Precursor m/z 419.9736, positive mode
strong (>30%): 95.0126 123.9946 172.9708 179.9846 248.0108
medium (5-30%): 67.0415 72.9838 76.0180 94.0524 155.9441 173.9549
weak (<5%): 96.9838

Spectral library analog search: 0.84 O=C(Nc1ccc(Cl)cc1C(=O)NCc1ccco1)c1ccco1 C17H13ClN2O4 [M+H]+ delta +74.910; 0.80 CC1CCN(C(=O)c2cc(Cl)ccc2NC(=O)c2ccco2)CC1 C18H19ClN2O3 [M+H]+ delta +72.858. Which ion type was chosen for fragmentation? [M+H]+. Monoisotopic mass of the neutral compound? 418.9672. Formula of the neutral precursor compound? C17H11BrClN3O3. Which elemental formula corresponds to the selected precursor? C17H12BrClN3O3+. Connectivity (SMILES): O=C(Nc1ccc(Cl)cc1C(=O)Nc1ccc(Br)cn1)c1ccco1. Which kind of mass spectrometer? Orbitrap ID-X, MSn scans merged into one pseudo-MS2. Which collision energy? NCE 15/20/40/60 merged.
